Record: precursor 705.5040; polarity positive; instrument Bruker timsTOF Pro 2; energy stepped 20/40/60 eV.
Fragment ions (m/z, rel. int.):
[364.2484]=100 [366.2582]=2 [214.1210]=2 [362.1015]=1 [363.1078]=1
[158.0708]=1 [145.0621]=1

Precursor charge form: [2M+Na]+. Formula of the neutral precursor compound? C20H31N5. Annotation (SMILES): CC(C)CCn1cccc1CN1CCCC(c2nnc3n2CCC3)C1.
